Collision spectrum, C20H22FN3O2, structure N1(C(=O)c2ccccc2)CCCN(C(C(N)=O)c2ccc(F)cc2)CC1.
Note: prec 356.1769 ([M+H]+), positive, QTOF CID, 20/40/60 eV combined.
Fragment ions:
(77.0387,0.24), (97.0451,0.19), (105.0338,0.65), (109.0451,0.03), (124.0563,1.00), (152.0512,0.17), (162.0920,0.12), (174.0920,0.12), (203.1191,0.04), (205.1344,0.13), (311.1556,0.32), (356.1775,0.82).
Ion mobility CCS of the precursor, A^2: 182.9
